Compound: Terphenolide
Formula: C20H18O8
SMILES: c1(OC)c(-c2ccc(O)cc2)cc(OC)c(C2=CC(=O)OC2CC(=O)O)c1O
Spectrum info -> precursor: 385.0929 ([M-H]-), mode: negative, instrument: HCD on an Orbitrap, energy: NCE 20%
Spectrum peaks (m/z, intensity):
237.0912 2 C16H13O2-
252.0784 4 C16H12O3-
267.1014 32 C17H15O3-
282.0883 5 C17H14O4-
297.1116 6 C18H17O4-
311.0547 14 C17H11O6-
326.0777 19 C18H14O6-
341.1008 100 C19H17O6-
